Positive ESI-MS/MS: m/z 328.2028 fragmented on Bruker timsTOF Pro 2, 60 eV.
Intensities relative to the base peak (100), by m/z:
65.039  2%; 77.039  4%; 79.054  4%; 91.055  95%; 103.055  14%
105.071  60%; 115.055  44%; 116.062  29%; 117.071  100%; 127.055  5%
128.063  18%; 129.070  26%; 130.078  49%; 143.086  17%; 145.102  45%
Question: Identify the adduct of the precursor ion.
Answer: [M+H]+
Question: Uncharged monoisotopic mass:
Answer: 327.1947
Question: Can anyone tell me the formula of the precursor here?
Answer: C19H26N3O2+
Question: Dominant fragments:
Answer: 145.102 C11H13+; 130.078 C10H10+; 117.071 C9H9+; 105.071 C8H9+; 91.055 C7H7+
Question: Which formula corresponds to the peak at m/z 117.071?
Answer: C9H9+
Question: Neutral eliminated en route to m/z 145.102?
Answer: C8H13N3O2
Question: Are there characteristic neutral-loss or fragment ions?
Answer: 91.055 = benzyl/tropylium
Question: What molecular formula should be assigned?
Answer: C19H25N3O2
Question: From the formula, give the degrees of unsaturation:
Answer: 9
Question: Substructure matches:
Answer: amide; benzene ring
Question: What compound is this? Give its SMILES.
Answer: c12ccccc1CCCCC2NC(=O)CCc1nc(C(C)C)no1
